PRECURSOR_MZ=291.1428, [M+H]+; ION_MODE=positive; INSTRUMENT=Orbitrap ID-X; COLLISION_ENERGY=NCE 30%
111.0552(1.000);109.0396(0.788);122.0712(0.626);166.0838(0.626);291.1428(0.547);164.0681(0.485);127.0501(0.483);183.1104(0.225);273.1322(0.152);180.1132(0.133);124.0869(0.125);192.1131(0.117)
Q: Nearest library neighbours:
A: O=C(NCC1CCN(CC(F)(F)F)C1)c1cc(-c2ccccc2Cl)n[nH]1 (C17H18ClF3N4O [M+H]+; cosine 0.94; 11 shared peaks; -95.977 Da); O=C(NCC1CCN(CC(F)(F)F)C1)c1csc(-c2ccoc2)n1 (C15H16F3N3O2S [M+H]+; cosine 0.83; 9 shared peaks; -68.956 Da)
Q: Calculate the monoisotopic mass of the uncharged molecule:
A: 290.1354
Q: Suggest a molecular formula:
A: C12H17F3N4O
Q: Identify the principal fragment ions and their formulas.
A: 122.0712 C6H8N3+; 111.0552 C5H7N2O+; 109.0396 C5H5N2O+
Q: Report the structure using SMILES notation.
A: C1C(CNC(=O)c2cc(C)[nH]n2)CCN1CC(F)(F)F
